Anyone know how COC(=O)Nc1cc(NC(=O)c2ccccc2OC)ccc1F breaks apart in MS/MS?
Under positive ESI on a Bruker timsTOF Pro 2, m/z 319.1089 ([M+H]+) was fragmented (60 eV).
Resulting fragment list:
strong (>30%): 77.039 92.026 135.045
medium (5-30%): 79.055 105.034 120.021
